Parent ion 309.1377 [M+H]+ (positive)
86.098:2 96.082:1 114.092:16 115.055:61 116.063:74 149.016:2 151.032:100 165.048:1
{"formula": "C16H21ClN2O2", "smiles": "CN1CCOC(CNC(=O)C2(c3cccc(Cl)c3)CC2)C1", "instrument": "Bruker timsTOF Pro 2", "collision_energy": "40 eV"}
